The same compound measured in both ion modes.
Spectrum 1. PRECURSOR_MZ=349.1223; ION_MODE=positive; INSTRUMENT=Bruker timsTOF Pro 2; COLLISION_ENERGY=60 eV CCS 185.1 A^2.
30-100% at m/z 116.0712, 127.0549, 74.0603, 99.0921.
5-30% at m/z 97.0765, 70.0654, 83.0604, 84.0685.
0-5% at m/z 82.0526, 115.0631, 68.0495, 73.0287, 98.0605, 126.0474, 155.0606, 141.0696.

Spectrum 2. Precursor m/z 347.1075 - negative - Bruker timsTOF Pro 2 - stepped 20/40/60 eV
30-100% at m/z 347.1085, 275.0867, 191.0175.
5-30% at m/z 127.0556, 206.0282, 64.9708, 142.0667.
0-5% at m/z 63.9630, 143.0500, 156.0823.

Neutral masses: 348.1150 from 349.1223 as [M+H]+; 348.1148 from 347.1075 as [M-H]-.
Q: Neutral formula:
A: C17H20N2O4S
Q: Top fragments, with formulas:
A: from the [M-H]- precursor, 275.0867 C14H15N2O2S-; 206.0282 C10H8NO2S-; 191.0175 C10H7O2S-; 127.0556 C10H7-; 64.9708 HO2S-
Q: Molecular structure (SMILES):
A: O=C(O)CCN1CCN(S(=O)(=O)c2ccc3ccccc3c2)CC1
